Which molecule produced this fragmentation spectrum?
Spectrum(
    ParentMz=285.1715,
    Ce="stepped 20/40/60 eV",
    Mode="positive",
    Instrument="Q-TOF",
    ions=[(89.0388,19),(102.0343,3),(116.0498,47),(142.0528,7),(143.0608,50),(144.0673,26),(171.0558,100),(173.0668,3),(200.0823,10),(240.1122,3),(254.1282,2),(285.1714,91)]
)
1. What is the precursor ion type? [M+H]+
2. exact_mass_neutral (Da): 284.1637
3. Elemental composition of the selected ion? C16H21N4O+
4. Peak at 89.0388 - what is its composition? C7H5+
5. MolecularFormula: C16H20N4O
6. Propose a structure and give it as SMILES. CNCC1CCN(C(=O)c2ccc(-n3ccnc3)cc2)C1
